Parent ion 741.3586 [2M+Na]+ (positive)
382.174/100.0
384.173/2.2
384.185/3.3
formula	C19H25N3O4
fragments	382.174 C19H25N3NaO4+
instrument	Bruker timsTOF Pro 2
collision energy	60 eV
ccs	256.8
